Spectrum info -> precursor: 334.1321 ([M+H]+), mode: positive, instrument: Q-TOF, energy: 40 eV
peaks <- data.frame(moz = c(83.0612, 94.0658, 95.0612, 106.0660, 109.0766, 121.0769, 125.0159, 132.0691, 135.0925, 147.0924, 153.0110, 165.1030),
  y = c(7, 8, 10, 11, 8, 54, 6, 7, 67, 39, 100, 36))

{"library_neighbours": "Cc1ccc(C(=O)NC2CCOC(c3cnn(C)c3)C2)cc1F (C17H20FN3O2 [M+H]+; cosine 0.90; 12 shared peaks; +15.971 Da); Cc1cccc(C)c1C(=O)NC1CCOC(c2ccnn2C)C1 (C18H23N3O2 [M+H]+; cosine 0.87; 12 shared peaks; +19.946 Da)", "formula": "C17H20ClN3O2", "fragments": "165.1030 C9H13N2O+, 153.0110 C8H6ClO+, 147.0924 C9H11N2+, 135.0925 C8H11N2+, 121.0769 C7H9N2+", "smiles": "Cc1ccc(C(=O)NC2CCOC(c3cnn(C)c3)C2)c(Cl)c1", "name": "2-chloro-4-methyl-N-[2-(1-methyl-1H-pyrazol-4-yl)oxan-4-yl]benzamide"}
